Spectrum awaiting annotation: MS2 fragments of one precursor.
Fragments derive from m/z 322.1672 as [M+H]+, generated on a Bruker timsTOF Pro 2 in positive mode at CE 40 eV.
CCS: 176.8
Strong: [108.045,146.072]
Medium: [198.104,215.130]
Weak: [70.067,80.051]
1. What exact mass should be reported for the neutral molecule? 321.1590
2. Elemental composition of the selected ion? C18H20N5O+
3. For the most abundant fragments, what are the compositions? 215.130 C12H15N4+; 198.104 C12H12N3+; 146.072 C8H8N3+; 108.045 C6H6NO+; 70.067 C4H8N+
4. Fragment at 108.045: C6H6NO+
5. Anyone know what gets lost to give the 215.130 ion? C6H5NO
6. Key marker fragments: 70.067 = pyrrolinium (proline/pyrrolidine immonium)
7. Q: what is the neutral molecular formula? C18H19N5O
8. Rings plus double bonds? 12
9. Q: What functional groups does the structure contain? amide; benzene ring; pyrrolidine
10. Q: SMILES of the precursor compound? Cc1[nH]ccc1C(=O)N1CCCC1c1nc(-c2ccccc2)n[nH]1
11. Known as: 5-[1-(2-methyl-1H-pyrrole-3-carbonyl)pyrrolidin-2-yl]-3-phenyl-1H-1,2,4-triazole
